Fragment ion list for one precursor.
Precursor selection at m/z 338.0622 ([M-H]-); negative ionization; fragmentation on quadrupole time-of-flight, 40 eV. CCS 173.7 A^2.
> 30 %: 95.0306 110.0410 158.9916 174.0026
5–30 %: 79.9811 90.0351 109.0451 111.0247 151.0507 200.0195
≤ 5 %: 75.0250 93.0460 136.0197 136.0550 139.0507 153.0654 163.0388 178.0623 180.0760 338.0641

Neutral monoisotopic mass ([M-H]-): 338.0622 + 1.0073 = 339.0695 Da
Of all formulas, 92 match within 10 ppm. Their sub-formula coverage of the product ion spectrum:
C13H12F2N5O2P -0.6 ppm, 100%
C14H14FN3O4S +1.7 ppm, 100%
C12H16F2NO6P +3.4 ppm, 100%
C10H13F3N5O3P -3.9 ppm, 100%
Coverage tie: C14H14FN3O4S and C13H12F2N5O2P. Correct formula C14H14FN3O4S, mass error +1.7 ppm, RDBE 9.
Diagnostic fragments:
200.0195 C8H7FNO2S-, loss of C6H6N2O2
178.0623 C8H8N3O2-, loss of C6H5FO2S
174.0026 C6H5FNO2S-, loss of C8H8N2O2
153.0654 C7H9N2O2-, loss of C7H4FNO2S
151.0507 C7H7N2O2-, loss of C7H6FNO2S
139.0507 C6H7N2O2-, loss of C8H6FNO2S
95.0306 C6H4F-, loss of C8H9N3O4S
90.0351 C6H4N-, loss of C8H9FN2O4S
79.9811 H2NO2S-, loss of C14H11FN2O2
Our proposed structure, COC(=O)c1cc(C2CN(S(=O)(=O)c3cccc(F)c3)C2)n[nH]1, matches the formula C14H14FN3O4S.
